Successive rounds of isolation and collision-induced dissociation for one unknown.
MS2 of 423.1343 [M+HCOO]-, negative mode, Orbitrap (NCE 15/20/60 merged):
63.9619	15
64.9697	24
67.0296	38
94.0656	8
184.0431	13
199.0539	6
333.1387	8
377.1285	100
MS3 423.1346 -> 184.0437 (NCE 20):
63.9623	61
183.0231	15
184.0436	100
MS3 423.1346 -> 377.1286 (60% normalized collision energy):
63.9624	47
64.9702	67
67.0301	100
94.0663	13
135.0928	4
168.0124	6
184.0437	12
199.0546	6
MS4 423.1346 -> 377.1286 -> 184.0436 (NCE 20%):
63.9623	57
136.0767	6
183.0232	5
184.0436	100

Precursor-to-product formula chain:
C18H23N4O6S- -(C10H13N3O4)-> C8H10NO2S-
C18H23N4O6S- -(CH2O2)-> C17H21N4O4S- -(C9H11N3O2)-> C8H10NO2S-
Q: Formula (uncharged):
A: C17H22N4O4S
Q: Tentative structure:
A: CN(C)c1cccc(S(=O)(=O)N2CCCC(n3cc(C(=O)O)cn3)C2)c1
